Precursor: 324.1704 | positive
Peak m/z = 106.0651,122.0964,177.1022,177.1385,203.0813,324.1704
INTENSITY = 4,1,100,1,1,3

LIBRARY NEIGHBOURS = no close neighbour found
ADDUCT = [M+H]+
FORMULA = C19H21N3O2
GROUPS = lactam, urea, benzene ring
SMILES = c1(NC(=O)NC2CCN(c3ccccc3)C2=O)cc(C)cc(C)c1
NAME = 1-(3,5-DIMETHYLPHENYL)-3-(2-OXO-1-PHENYLPYRROLIDIN-3-YL)UREA
INSTRUMENT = Orbitrap ID-X
COLLISION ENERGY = 15% (normalized)
